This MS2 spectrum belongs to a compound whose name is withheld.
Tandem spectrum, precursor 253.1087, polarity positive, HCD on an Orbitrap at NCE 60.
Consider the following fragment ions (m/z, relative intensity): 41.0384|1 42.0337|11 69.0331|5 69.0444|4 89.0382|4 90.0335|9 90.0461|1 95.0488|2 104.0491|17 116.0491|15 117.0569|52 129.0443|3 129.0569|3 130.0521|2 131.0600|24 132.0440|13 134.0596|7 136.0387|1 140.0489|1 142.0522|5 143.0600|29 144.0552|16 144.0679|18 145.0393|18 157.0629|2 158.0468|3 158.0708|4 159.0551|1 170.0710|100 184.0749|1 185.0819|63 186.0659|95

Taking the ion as [M+H]+, the neutral mass is 253.1087 - 1.0073 = 252.1014 Da.
5 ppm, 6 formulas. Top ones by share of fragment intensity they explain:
C6H14ClFN8 +0.1 ppm, 60%
C14H12N4O +1.2 ppm, 100%
C11H13FN4O2 -3.3 ppm, 51%
Top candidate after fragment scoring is C14H12N4O at +1.2 ppm with RDBE 11.
Which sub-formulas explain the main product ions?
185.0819 C10H9N4+, loss of C4H4O
145.0393 C8H5N2O+, loss of C6H8N2
144.0679 C9H8N2+, loss of C5H5N2O
143.0600 C9H7N2+, loss of C5H6N2O
142.0522 C9H6N2+, loss of C5H7N2O
131.0600 C8H7N2+, loss of C6H6N2O
69.0444 C3H5N2+, loss of C11H8N2O
Assign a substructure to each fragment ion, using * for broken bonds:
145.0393 *c1cccc(-c2noc(*)n2)c1
144.0679 *c1cccc(-n2ccnc2)c1
143.0600 *c1cccc(-n2ccnc2)c1
142.0522 *c1cccc(-n2ccnc2)c1
The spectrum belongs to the C14H12N4O compound c1cc(-c2noc(C3CC3)n2)cc(-n2ccnc2)c1.
